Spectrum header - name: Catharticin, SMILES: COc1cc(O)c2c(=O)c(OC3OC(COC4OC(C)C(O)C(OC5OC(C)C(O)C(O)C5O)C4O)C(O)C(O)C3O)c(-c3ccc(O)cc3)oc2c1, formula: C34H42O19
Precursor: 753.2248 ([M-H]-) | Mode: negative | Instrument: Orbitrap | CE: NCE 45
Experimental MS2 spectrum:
299.054 [999] [C16H11O6-],
298.047 [786] [C16H10O6-],
283.023 [491] [C15H7O6-],
284.031 [313] [C15H8O6-],
255.029 [79] [C14H7O5-],
165.019 [42],
256.037 [40] [C14H8O5-],
271.060 [33] [C15H11O5-]
